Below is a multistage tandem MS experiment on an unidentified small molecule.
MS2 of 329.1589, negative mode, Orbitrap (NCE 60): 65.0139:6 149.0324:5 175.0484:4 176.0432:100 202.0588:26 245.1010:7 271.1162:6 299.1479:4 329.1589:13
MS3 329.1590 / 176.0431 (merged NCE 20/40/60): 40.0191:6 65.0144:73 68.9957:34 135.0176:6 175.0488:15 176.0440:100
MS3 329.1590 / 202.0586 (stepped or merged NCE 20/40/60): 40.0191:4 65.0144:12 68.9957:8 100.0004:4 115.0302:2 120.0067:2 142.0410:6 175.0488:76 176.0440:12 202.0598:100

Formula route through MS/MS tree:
C15H20F3N4O-, minus C9H15NO gives C6H5F3N3-
C15H20F3N4O-, minus C7H13NO gives C8H7F3N3-
Adduct: [M-H]-
Formula: C15H21F3N4O
Smiles: Cc1nc(NC2CCN(C3CCOCC3)C2)cc(C(F)(F)F)n1
